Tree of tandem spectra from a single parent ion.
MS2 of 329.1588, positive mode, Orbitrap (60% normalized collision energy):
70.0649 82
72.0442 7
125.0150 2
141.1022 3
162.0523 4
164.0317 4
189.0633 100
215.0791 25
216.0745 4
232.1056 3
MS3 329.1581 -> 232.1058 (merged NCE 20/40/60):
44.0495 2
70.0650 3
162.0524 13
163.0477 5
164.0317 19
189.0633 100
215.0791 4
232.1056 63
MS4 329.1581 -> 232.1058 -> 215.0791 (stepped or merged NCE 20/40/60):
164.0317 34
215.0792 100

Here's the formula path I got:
C15H20F3N4O+ -(C5H7NO)-> C10H13F3N3+ -(H3N)-> C10H10F3N2+
{"adduct": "[M+H]+", "formula": "C15H19F3N4O", "smiles": "FC(F)(F)c1ccc(N2CCN(C3CCCNC3=O)CC2)nc1", "name": "3-{4-[5-(trifluoromethyl)pyridin-2-yl]piperazin-1-yl}piperidin-2-one"}
